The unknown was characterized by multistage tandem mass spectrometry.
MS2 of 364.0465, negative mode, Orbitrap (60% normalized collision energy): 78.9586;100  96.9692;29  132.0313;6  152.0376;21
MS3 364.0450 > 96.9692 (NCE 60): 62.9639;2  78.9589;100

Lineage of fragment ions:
C10H12FN5O7P- -(C10H10FN5O3)-> H2O4P-
1. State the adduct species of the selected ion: [M-H]-
2. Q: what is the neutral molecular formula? C10H13FN5O7P
3. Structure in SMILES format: Nc1nc(F)nc2c1ncn2C1OC(COP(=O)(O)O)C(O)C1O
4. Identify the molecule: fludarabine phosphate
